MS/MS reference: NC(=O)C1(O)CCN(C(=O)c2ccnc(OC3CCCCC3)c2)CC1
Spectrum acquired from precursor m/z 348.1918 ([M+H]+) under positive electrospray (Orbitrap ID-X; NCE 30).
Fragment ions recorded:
MZ: 98.0597; 109.0757; 110.0596; 122.0233; 127.0861; 139.0498; 140.0338; 142.0608; 151.0748; 203.0810; 204.1017; 221.0919; 231.0766; 266.1134
int: 15; 18; 10; 15; 15; 9; 2; 6; 2; 2; 12; 39; 4; 100
annotation: C5H8NO+; C6H9N2+; C6H8NO+; C6H4NO2+; C6H11N2O+; C6H7N2O2+; C6H6NO3+; -; -; C11H11N2O2+; C12H14NO2+; C11H13N2O3+; C12H11N2O3+; C12H16N3O4+
